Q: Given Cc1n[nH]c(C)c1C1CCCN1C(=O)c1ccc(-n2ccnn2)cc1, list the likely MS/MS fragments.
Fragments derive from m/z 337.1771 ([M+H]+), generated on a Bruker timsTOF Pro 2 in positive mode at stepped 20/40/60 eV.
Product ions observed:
337.178: 18 / 309.171: 7 / 241.109: 3 / 172.051: 6
149.108: 4 / 144.045: 100 / 133.077: 3 / 116.050: 26
104.026: 7 / 89.039: 12 / 75.024: 4
CCS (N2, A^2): 186.2
